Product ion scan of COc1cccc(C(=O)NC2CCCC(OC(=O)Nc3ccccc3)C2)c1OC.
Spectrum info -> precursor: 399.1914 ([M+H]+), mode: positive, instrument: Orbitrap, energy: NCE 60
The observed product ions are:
1) 81.069 / 0.06 (C6H9+)
2) 122.036 / 0.10 (C7H6O2+)
3) 150.031 / 0.02 (C8H6O3+)
4) 165.054 / 1.00 (C9H9O3+)
5) 168.042 / 0.03
